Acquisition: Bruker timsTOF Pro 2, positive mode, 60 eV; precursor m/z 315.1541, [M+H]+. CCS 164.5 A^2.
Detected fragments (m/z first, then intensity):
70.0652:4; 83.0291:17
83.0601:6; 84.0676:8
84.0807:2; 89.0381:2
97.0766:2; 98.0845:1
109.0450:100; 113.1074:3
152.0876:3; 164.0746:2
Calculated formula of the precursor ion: C15H24FN2O2S+. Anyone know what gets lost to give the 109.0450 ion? C8H18N2O2S. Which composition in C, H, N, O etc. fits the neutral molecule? C15H23FN2O2S. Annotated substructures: tertiary amine, benzene ring, piperazine, aryl fluoride. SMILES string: CCS(=O)(=O)CCN1CCN(Cc2ccccc2F)CC1. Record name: 1-[2-(ethanesulfonyl)ethyl]-4-[(2-fluorophenyl)methyl]piperazine.
